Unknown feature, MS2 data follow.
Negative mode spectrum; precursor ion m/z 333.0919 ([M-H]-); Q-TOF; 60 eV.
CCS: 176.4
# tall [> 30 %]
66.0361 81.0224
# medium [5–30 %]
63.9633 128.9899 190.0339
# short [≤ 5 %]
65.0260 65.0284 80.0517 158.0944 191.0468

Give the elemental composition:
C16H18N2O4S
Inferred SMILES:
CC1(C)CC(NS(=O)(=O)c2c[nH]c(C(=O)O)c2)c2ccccc21
